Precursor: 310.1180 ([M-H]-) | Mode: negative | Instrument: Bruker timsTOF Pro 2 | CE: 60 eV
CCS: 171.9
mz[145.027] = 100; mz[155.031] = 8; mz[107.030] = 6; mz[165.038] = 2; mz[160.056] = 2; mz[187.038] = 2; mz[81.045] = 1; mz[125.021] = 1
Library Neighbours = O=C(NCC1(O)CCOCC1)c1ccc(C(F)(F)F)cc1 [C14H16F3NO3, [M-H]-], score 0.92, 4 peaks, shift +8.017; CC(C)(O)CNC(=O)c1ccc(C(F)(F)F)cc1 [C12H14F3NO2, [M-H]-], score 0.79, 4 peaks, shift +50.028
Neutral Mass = 311.1245
Candidate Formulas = C15H16F3N3O (+2.3 ppm), C9H18FN5O6 (+3.7 ppm), C13H21N5S2 (+4.6 ppm), C15H19F2N3S (-4.8 ppm), C18H15F2N3 (+6.0 ppm); 36 CHNOPSFCl formulas within 10 ppm
Formula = C15H16F3N3O
Fragments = 155.031 C8H5F2O-, 145.027 C7H4F3-, 107.030 C7H4F-
Smiles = FC(F)(F)c1ccc(C2CN(Cc3c[nH]cn3)CCO2)cc1
Name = 4-[(1H-imidazol-4-yl)methyl]-2-[4-(trifluoromethyl)phenyl]morpholine
